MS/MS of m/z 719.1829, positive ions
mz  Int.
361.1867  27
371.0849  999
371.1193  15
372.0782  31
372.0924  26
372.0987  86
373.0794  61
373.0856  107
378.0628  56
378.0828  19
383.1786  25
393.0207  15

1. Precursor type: [2M+Na]+
2. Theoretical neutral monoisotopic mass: 348.0966
3. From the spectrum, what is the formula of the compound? C17H20N2O2S2
4. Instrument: Bruker timsTOF Pro 2
5. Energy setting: 20 eV
6. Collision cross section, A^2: 254.8
